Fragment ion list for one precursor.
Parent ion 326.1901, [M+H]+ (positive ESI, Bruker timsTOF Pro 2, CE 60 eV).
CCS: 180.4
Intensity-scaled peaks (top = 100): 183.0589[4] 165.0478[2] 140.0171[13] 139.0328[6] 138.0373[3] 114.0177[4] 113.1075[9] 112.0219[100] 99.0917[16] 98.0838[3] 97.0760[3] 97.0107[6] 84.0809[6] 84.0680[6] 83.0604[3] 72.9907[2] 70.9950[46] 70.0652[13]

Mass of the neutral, [M+H]+ basis: 326.1901 - 1.0073 = 325.1828 Da
Accurate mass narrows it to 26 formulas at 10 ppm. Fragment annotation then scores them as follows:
C16H27N3O2S +1.3 ppm, 97%
C14H26F3N3S +8.8 ppm, 86%
C12H23N9S +9.6 ppm, 92%
The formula C16H27N3O2S best accounts for the observed fragments, at +1.3 ppm and RDBE 5.
Top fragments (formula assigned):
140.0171 C6H6NOS+, loss of C10H22N2O
113.1075 C6H13N2+, loss of C10H15NO2S
112.0219 C5H6NS+, loss of C11H22N2O2
99.0917 C5H11N2+, loss of C11H17NO2S
97.0107 C5H5S+, loss of C11H23N3O2
84.0809 C5H10N+, loss of C11H18N2O2S
70.0652 C4H8N+, loss of C12H20N2O2S
Structural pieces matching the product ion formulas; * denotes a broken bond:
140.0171 *C(=O)Cc1csc(C)n1
112.0219 *Cc1csc(C)n1
99.0917 *CN1CCN(*)CC1
Note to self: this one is Cc1nc(CC(=O)N2CCN(CC(O)C(C)(C)C)CC2)cs1, C16H27N3O2S.
